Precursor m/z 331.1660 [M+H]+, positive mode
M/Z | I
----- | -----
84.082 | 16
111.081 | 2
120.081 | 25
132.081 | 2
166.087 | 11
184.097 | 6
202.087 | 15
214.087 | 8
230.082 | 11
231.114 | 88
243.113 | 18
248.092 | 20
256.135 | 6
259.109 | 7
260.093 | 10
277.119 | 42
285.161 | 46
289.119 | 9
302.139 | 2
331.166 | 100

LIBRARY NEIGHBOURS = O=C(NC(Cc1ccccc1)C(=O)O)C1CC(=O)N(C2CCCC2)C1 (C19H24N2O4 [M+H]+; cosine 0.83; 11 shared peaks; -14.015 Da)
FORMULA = C18H22N2O4
FRAGMENTS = 285.161 C17H21N2O2+, 277.119 C14H17N2O4+, 231.114 C13H15N2O2+
NEUTRAL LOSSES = CH2O2 (formic acid (or H2O + CO)) to 285.161
DIAGNOSTIC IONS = 120.081 = phenylalanine immonium
SMILES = O=C(NC(Cc1ccccc1)C(=O)O)C1CC(=O)N(CC2CC2)C1
INSTRUMENT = Bruker timsTOF Pro 2
COLLISION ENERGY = 20 eV
CCS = 179.1
